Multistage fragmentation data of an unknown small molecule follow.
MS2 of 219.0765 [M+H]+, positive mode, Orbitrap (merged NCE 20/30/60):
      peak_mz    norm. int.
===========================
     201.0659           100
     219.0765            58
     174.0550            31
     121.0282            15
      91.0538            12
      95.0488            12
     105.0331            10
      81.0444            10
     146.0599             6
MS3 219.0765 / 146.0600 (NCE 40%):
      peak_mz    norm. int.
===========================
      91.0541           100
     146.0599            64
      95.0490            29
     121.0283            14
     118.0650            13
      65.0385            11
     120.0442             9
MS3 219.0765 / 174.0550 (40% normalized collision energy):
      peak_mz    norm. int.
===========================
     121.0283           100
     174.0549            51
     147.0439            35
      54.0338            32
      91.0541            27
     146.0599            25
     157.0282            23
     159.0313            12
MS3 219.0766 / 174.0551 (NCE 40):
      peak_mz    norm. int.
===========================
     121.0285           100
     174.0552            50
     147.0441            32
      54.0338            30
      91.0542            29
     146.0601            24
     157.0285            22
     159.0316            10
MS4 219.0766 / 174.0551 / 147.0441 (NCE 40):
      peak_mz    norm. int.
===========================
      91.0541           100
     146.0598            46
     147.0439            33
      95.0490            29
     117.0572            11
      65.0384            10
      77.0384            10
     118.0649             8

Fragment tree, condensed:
C11H11N2O3+, minus CH3NO gives C10H8NO2+, minus CHN gives C9H7O2+
What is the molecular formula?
C11H10N2O3
Best-matching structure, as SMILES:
Cn1cc(Oc2ccccc2C(=O)O)cn1
Structure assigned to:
2-[(1-methyl-1H-pyrazol-4-yl)oxy]benzoic acid
